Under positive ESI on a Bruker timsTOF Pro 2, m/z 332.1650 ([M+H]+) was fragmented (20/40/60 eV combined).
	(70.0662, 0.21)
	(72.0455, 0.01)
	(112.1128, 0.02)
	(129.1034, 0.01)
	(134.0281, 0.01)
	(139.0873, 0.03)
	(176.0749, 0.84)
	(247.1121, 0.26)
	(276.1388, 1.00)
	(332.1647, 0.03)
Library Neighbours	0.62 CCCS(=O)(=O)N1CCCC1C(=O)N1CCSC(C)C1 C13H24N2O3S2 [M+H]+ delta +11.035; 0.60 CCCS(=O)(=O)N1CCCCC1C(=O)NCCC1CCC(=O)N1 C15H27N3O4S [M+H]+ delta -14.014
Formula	C14H25N3O4S
Diagnostic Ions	70.0662 = pyrrolinium (proline/pyrrolidine immonium)
Smiles	CCCS(=O)(=O)N1CCCC1C(=O)N1CCN(C(=O)CC)C1
